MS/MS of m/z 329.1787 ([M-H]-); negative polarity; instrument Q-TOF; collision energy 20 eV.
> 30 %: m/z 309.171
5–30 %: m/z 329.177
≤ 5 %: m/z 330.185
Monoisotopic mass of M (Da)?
330.1856
Give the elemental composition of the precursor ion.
C18H22FN4O-
What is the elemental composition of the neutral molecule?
C18H23FN4O
What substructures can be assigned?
amide; benzene ring; aryl fluoride
What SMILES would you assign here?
CC(C)CC(=O)Nc1cc(-c2nnc3n2CCCCC3)ccc1F
